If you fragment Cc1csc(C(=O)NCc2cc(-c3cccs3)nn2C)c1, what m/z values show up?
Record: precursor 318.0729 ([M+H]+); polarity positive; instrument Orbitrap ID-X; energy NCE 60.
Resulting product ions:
m/z 177.0478 <100> (C9H9N2S+), 165.0478 <9> (C8H9N2S+), 150.0368 <9>, 149.0290 <3>, 148.0212 <8> (C8H6NS+), 136.0212 <13> (C7H6NS+), 135.0259 <3>, 134.0181 <12>, 125.0052 <34> (C6H5OS+), 117.0568 <4>, 110.0055 <3> (C5H4NS+), 109.0103 <4> (C6H5S+), 104.0490 <3>.
